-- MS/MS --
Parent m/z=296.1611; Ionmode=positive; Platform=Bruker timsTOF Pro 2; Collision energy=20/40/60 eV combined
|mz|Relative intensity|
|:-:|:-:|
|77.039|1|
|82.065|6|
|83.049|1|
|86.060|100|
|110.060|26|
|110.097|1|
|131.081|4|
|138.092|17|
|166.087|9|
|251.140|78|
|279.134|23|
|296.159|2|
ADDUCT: [M+H]+
FORMULA: C14H21N3O4
FRAGMENTS: 279.134 C14H19N2O4+, 251.140 C13H19N2O3+, 166.087 C9H12NO2+, 138.092 C8H12NO+, 131.081 C5H11N2O2+, 110.060 C6H8NO+, 86.060 C4H8NO+, 82.065 C5H8N+
SMILES: CCc1noc(CC)c1CC(=O)N1CCOCC1C(N)=O
